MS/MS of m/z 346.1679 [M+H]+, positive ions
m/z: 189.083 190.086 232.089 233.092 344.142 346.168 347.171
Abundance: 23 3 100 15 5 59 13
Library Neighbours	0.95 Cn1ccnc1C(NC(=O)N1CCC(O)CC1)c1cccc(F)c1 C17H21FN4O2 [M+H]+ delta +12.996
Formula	C17H20FN5O2
Groups	lactam, urea, benzene ring, imidazole, aryl fluoride
Smiles	Cn1ccnc1C(NC(=O)N1CCNC(=O)CC1)c1cccc(F)c1
Name	N-[(3-fluorophenyl)(1-methyl-1H-imidazol-2-yl)methyl]-5-oxo-1,4-diazepane-1-carboxamide
Instrument	Bruker timsTOF Pro 2
Collision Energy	20 eV
Ccs	177.9
